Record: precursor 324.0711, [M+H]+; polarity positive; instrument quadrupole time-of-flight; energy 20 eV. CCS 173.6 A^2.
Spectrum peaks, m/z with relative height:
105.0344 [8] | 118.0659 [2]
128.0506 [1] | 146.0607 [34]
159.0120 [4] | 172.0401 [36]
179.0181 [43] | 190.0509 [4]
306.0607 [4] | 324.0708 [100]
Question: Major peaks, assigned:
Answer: 306.0607 C13H7F3N5O+, 179.0181 C4H2F3N4O+, 172.0401 C10H6NO2+
Question: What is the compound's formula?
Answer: C13H8F3N5O2
Question: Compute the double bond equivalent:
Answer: 11
Question: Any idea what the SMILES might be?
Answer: O=C(Nc1nnc(C(F)(F)F)[nH]1)c1cc(-c2ccccc2)on1
Question: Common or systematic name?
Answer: 5-phenyl-N-[5-(trifluoromethyl)-4H-1,2,4-triazol-3-yl]-1,2-oxazole-3-carboxamide
